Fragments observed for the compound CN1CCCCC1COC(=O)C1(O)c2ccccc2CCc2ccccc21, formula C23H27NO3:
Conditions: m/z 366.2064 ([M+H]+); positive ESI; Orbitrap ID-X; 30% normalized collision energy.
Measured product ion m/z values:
110.096:29 112.112:100 130.123:22 193.101:12 209.096:7 348.196:20
